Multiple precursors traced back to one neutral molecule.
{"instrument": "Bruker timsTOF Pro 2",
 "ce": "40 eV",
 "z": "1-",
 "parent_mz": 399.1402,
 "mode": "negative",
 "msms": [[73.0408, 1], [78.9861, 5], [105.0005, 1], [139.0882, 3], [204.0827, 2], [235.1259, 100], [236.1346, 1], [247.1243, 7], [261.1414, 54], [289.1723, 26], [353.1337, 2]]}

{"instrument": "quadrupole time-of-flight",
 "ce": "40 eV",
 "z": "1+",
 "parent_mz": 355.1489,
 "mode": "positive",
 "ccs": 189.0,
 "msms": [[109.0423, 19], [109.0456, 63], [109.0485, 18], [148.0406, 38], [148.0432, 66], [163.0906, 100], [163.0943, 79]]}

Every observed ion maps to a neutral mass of 354.1420 from 399.1402 as [M+HCOO]-; 354.1416 from 355.1489 as [M+H]+.
Question: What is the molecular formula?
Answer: C17H23FN2O3S
Question: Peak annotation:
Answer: from the [M+H]+ precursor, 148.0432 C5H10NO2S+, 109.0456 C7H6F+
Question: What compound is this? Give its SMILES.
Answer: O=C(CN1CCS(=O)(=O)CC1)NC1(c2ccc(F)cc2)CCCC1
